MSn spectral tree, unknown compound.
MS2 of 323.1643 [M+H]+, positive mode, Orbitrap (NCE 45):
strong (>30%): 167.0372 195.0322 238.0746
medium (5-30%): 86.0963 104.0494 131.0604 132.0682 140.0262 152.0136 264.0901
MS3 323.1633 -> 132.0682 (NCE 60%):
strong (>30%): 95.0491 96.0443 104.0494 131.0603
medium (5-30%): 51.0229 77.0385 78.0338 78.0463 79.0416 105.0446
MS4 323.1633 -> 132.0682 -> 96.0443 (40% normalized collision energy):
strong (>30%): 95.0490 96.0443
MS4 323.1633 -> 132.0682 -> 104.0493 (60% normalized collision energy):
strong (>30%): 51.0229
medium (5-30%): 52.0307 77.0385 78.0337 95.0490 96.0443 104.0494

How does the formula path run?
C16H24ClN4O+ -(C8H16ClN2O)-> C8H8N2+ -(CH2N)-> C7H6N+
1. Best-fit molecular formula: C16H23ClN4O
2. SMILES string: CC(C)N1CCN(C(=O)c2cc(NC3CC3)ncc2Cl)CC1
